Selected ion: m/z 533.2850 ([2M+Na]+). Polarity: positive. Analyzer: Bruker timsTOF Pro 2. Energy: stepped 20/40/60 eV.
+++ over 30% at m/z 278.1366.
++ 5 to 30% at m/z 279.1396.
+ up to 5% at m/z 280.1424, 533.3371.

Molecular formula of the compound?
C13H21NO4
Determine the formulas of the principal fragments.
278.1366 C13H21NNaO4+
